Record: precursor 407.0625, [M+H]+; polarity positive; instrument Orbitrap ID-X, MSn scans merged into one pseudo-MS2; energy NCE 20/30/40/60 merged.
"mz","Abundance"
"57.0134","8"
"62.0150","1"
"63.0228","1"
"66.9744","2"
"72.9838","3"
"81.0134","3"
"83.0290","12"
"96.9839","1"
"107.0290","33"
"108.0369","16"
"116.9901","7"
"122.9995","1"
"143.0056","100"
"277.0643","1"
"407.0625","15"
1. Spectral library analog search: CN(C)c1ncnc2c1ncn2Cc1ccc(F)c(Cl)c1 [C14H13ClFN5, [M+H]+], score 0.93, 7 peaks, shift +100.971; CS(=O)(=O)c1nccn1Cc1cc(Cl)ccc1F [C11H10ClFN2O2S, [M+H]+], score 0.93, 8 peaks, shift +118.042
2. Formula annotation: C19H16ClFN2O3S
3. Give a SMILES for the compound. c1cn(-c2ccc(OC)c(OC)c2)c(=O)c(SCc2ccc(F)cc2Cl)n1
